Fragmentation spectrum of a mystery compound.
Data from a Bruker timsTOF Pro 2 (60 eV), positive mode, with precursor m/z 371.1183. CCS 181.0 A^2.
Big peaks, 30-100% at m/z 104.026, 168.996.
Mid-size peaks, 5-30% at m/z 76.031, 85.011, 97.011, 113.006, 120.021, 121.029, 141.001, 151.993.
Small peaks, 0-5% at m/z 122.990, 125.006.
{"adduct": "[M+H]+", "formula": "C18H18N4O3S", "smiles": "CCCS(=O)(=O)c1ccccc1C(=O)Nc1cccc(-c2nnc[nH]2)c1"}
